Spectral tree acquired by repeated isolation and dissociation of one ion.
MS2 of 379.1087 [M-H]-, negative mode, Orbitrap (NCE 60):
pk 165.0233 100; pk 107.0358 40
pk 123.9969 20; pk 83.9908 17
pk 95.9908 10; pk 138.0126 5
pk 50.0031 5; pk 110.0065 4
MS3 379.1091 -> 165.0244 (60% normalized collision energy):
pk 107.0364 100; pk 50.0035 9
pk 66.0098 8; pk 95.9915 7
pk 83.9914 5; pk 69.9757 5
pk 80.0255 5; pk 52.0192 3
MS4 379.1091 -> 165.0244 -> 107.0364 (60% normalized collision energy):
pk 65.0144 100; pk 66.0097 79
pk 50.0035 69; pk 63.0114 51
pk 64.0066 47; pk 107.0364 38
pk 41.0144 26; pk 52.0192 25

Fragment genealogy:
C17H15N8OS- -(C11H10N4O)-> C6H5N4S- -(C2H2S)-> C4H3N4-
Formula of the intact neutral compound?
C17H16N8OS
Inferred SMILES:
c1ncnn1Cc1ccccc1CNC(=O)Nc1cn[nH]c1-c1nccs1
